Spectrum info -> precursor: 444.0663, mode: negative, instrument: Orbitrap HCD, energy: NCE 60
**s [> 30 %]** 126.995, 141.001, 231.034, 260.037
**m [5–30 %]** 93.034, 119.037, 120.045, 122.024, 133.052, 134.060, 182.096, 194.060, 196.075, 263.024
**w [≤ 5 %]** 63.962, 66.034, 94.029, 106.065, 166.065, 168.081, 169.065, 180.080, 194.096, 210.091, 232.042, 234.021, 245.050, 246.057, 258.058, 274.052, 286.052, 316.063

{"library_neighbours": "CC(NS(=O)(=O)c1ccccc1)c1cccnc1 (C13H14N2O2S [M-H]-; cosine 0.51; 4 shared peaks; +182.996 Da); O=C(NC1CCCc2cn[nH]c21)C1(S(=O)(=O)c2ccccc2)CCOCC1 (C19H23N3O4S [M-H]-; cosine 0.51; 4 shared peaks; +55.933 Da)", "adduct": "[M-H]-", "candidate_formulas": "C29H13F2NS (-0.2 ppm), C18H22Cl2N3O4P (+2.4 ppm), C25H17Cl2N3O (-2.9 ppm), C22H20ClNO5S (-3.4 ppm), C21H12FN7O2S (-4.8 ppm); 158 CHNOPSFCl formulas within 5 ppm", "formula": "C22H20ClNO5S", "fragments": "141.001 C6H5O2S-, 134.060 C8H8NO-, 133.052 C8H7NO-, 120.045 C7H6NO-, 119.037 C7H5NO-", "smiles": "C1(COc2ccc(Cl)cc2)COC(c2cccc(NS(=O)(=O)c3ccccc3)c2)O1"}
